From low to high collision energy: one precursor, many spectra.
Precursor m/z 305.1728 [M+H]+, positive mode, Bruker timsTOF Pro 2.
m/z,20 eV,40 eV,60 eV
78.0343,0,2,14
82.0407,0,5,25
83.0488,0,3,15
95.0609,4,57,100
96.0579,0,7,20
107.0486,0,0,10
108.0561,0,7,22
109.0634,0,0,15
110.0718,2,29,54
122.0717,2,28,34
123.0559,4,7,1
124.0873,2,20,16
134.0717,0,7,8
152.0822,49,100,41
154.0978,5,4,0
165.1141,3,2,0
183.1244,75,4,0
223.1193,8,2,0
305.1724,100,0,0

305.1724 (C14H21N6O2+) dominates at low energy and 95.0609 (C5H7N2+) at high energy.
Fragments	183.1244 C8H15N4O+; 152.0822 C7H10N3O+; 124.0873 C6H10N3+; 122.0717 C6H8N3+; 110.0718 C5H8N3+; 108.0561 C5H6N3+; 95.0609 C5H7N2+; 83.0488 C5H7O+
Formula	C14H20N6O2
Smiles	Cc1ccnn1CC(=O)N(C)CC1OCCC1c1ncn[nH]1
